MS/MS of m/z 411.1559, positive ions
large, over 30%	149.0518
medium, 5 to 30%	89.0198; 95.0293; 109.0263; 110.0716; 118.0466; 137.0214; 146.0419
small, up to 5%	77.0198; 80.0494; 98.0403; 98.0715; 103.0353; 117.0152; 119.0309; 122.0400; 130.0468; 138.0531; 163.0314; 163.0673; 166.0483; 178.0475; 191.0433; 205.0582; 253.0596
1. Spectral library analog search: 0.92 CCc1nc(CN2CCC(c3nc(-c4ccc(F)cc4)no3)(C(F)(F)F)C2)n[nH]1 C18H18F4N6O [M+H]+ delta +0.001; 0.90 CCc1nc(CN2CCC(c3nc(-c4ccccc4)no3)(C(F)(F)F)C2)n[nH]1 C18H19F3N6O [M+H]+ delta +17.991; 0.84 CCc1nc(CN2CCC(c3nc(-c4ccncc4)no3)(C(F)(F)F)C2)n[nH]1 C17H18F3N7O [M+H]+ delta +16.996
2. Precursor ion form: [M+H]+
3. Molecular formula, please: C18H18F4N6O
4. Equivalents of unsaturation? 11
5. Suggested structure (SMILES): CCc1nc(CN2CCC(c3nc(-c4cccc(F)c4)no3)(C(F)(F)F)C2)n[nH]1
6. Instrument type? Bruker timsTOF Pro 2
7. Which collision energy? 60 eV
8. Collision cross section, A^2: 189.1
